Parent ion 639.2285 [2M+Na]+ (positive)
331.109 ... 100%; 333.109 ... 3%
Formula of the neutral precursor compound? C15H20N2O3S
MS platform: Bruker timsTOF Pro 2
Which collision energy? 40 eV
Collision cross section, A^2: 249.2
